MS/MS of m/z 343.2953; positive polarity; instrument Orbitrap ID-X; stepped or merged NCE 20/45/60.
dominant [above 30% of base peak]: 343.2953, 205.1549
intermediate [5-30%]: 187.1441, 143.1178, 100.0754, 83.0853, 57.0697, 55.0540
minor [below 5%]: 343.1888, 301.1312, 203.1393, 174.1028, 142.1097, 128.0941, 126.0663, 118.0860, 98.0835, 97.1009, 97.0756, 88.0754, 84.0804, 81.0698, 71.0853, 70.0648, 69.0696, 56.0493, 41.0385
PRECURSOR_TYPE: [M+H]+
Formula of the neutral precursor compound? C19H38N2O3
Diagnostic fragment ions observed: 57.0697 = butyl cation
Rings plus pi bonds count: 2
Key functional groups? alcohol, tertiary amine, piperazine
Identify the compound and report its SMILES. CC(C)(C)C1CCC(OCC(O)CN2CCN(CCO)CC2)CC1
